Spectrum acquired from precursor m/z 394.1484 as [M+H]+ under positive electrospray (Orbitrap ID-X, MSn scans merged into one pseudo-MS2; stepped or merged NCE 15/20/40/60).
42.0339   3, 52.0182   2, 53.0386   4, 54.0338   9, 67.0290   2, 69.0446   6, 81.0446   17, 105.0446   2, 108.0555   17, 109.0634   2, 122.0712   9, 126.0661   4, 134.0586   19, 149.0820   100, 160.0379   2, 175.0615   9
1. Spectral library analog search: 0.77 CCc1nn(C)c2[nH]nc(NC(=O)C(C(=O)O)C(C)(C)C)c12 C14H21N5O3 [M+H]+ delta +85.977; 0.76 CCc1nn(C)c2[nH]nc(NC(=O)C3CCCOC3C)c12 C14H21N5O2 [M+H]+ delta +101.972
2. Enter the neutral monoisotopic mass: 393.1413
3. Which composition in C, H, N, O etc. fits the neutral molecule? C18H18F3N5O2
4. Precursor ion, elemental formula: C18H19F3N5O2+
5. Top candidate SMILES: Cc1cc2nccc(NC(=O)NCc3ccc(COCC(F)(F)F)cc3)n2n1
